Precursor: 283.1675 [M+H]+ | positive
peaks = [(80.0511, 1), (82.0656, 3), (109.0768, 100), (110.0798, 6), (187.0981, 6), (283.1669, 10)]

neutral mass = 282.1593
formula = C15H18N6
fragments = 187.0981 C10H11N4+; 109.0768 C6H9N2+
rdbe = 10
smiles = c1(-c2n[nH]c(C)n2)cccc(NCc2nn(C)cc2C)c1
instrument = Bruker timsTOF Pro 2
collision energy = stepped 20/40/60 eV
ccs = 239.9
